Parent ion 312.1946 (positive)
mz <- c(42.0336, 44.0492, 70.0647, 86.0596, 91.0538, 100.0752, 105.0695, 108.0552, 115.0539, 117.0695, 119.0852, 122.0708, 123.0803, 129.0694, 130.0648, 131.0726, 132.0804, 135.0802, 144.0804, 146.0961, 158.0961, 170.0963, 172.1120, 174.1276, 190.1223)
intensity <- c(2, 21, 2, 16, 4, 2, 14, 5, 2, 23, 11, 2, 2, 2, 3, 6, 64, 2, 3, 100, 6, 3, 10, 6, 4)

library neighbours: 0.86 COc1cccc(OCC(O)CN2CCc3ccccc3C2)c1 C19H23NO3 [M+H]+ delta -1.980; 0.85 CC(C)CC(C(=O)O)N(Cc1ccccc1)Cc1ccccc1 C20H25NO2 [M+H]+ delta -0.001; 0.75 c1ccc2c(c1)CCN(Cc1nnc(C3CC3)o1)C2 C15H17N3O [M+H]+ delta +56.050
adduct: [M+H]+
candidate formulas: C15H25F4NO (+0.3 ppm), C13H30FN3S2 (+2.6 ppm), C20H25NO2 (-3.9 ppm), C16H21N7 (+4.8 ppm); 13 CHNOPSFCl formulas within 5 ppm
formula: C20H25NO2
groups: alcohol; tertiary amine; benzene ring
smiles: Cc1cccc(C)c1OCC(O)CN1CCc2ccccc2C1
instrument: Orbitrap ID-X
collision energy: 60% (normalized)
